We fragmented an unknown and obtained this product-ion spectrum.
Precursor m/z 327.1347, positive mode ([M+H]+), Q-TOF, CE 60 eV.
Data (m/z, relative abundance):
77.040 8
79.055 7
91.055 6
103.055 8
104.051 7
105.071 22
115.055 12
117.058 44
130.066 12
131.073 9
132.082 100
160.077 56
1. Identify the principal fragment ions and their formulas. 160.077 C10H10NO+, 132.082 C9H10N+, 131.073 C9H9N+, 130.066 C9H8N+, 117.058 C8H7N+, 115.055 C9H7+, 103.055 C8H7+, 77.040 C6H5+
2. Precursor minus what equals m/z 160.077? C8H9NO3
3. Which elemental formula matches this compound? C18H18N2O4
4. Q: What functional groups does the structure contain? carboxylic acid, amide, pyridine, furan
5. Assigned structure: Cc1nc(C2CC2)ccc1C(=O)N1CCc2occc2C1C(=O)O
6. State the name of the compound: 5-(6-cyclopropyl-2-methylpyridine-3-carbonyl)-4H,5H,6H,7H-furo[3,2-c]pyridine-4-carboxylic acid
